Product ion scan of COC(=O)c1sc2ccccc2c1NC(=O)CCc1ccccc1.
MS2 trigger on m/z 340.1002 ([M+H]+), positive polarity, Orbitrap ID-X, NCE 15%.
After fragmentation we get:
strong (>30%): 105.070 [C8H9+] 176.016 [C9H6NOS+] 208.042 [C10H10NO2S+] 308.074 [C18H14NO2S+]
medium (5-30%): 133.065 [C9H9O+]
weak (<5%): 290.063 [C18H12NOS+]
